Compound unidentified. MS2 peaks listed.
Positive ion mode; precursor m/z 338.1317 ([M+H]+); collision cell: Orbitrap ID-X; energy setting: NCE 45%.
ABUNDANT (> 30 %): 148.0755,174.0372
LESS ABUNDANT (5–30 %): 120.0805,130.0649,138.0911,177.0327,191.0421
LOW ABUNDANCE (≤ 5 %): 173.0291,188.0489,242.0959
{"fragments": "174.0372 C10H8NS+; 148.0755 C9H10NO+; 120.0805 C8H10N+", "formula": "C19H19N3OS", "smiles": "CN(C)c1cccc(C(=O)NCc2cccnc2-c2cccs2)c1"}
